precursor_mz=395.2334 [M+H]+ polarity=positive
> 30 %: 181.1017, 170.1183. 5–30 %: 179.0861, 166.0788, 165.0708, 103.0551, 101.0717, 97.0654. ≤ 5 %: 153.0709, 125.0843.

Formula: C24H30N2O3
Groups: amide, tertiary amine, benzene ring, morpholine
Name: 2-{1,9-dioxa-4-azaspiro[5.5]undecan-4-yl}-N-(1,2-diphenylethyl)acetamide
Smiles: O=C(CN1CCOC2(CCOCC2)C1)NC(Cc1ccccc1)c1ccccc1
Instrument: Bruker timsTOF Pro 2
Collision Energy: 40 eV
Ccs: 200.1
